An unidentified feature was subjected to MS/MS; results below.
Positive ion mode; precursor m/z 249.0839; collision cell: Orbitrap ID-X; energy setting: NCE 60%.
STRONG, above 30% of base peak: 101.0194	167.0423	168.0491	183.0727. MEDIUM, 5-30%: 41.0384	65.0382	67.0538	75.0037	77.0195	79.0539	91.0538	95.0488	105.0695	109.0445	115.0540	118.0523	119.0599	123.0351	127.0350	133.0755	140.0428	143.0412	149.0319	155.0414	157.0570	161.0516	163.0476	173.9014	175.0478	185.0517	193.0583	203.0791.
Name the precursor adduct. [M+H]+. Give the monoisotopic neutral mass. 248.0773. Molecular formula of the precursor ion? C10H12F3N2O2+. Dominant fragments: 183.0727 C9H9F2N2+; 168.0491 C8H6F2N2+; 167.0423 C5H6F3N2O+. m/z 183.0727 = C9H9F2N2+. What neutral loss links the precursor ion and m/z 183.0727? CH3FO2. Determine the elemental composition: C10H11F3N2O2. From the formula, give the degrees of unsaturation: 5. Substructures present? carboxylic acid, pyrazole, trifluoromethyl. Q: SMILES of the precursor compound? CC(C(=O)O)n1nc(C(F)(F)F)cc1C1CC1.
